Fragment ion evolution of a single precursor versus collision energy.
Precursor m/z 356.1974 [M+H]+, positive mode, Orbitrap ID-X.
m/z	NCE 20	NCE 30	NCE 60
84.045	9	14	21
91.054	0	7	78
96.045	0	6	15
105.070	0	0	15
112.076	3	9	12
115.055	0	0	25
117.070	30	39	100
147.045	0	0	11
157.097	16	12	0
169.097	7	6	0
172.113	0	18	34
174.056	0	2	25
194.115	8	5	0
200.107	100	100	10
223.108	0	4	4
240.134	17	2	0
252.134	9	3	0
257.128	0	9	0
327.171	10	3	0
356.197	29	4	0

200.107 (C13H14NO+) is most intense at low collision energy but is overtaken by 117.070 (C9H9+) at high collision energy.
Fragments: 240.134 C11H18N3O3+; 200.107 C13H14NO+; 174.056 C10H8NO2+; 172.113 C12H14N+; 157.097 C7H13N2O2+; 147.045 C9H7O2+; 117.070 C9H9+; 115.055 C9H7+
Formula: C20H25N3O3
Smiles: CC1(C(=O)NC2CC(=O)N(C3CC3c3ccccc3)C2)CCC(=O)NC1
